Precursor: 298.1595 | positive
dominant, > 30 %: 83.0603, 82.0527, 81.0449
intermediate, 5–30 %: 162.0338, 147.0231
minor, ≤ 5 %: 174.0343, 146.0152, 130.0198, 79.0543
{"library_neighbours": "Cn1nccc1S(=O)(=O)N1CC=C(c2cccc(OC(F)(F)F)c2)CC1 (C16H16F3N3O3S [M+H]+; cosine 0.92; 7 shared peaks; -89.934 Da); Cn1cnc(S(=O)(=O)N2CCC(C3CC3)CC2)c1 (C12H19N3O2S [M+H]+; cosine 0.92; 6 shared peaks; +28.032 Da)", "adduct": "[M+H]+", "formula": "C14H23N3O2S", "smiles": "CC(C)C1N(S(=O)(=O)c2cn(C)cn2)CC12CCCC2", "instrument": "Bruker timsTOF Pro 2", "collision_energy": "60 eV", "ccs": "171.0"}
